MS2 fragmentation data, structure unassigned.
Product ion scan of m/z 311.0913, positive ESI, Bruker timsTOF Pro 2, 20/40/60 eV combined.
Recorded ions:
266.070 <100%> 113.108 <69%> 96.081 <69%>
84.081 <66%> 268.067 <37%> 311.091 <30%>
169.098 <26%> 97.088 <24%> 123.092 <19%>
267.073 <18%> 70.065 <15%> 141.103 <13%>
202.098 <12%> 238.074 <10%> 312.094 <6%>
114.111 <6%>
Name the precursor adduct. [M+H]+. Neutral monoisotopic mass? 310.0833. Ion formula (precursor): C13H16ClN4O3+. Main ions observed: 266.070 C12H13ClN3O2+; 123.092 C7H11N2+; 113.108 C6H13N2+; 96.081 C6H10N+; 84.081 C5H10N+. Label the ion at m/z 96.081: C6H10N+. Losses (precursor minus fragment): CH3NO (formamide (or NH3 + CO)) to 266.070. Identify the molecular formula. C13H15ClN4O3. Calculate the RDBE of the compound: 8. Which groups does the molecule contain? lactam, primary amine, furan, aryl chloride. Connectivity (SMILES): NC1CCCCN(Cc2nc(-c3ccc(Cl)o3)no2)C1=O.
